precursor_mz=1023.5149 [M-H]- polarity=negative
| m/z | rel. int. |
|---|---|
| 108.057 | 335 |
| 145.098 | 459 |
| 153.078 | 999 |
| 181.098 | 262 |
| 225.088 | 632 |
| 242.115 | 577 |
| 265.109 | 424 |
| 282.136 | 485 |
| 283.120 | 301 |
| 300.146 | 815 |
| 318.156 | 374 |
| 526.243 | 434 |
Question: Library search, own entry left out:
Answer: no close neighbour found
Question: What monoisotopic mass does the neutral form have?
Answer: 1024.5243
Question: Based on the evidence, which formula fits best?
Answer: C50H68N14O10
Question: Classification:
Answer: Carboxylic acids and derivatives / Amino acids, peptides, and analogues
Question: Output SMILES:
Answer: CCCCC(NC(C)=O)C(=O)NC1CC(=O)NCCCCC(C(=O)O)NC(=O)C(Cc2c[nH]c3ccccc23)NC(=O)C(CCCN=C(N)N)NC(=O)C(Cc2ccccc2)NC(=O)C(Cc2cnc[nH]2)NC1=O
Question: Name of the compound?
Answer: Bremelanotide
Question: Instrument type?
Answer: Orbitrap ID-X
Question: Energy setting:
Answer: NCE 45%
